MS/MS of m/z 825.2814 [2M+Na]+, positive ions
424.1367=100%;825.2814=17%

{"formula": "C20H18F3N5O", "instrument": "Bruker timsTOF Pro 2", "collision_energy": "20 eV", "ccs": "280.5"}
